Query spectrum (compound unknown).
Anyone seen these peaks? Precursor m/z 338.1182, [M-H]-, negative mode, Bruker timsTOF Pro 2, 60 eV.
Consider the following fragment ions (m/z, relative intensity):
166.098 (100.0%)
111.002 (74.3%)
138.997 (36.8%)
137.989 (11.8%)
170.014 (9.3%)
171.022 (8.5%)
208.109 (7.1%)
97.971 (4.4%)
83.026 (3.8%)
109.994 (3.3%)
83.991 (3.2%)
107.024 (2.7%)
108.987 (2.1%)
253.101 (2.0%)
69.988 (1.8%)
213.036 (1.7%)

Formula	C15H21N3O4S
Smiles	COC(=O)c1sc(NC(=O)CC2CCCCN2C(C)=O)nc1C
